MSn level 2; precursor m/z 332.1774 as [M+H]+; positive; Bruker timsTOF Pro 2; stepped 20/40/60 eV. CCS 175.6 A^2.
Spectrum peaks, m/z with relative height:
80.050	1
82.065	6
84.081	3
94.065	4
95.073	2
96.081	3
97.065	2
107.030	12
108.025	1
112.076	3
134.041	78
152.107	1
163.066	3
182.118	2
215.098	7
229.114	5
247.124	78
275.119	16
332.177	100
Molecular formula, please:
C18H22FN3O2
Translate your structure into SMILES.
N#Cc1ccc(F)c(CN2CCC(C(O)C(=O)NC3CC3)CC2)c1
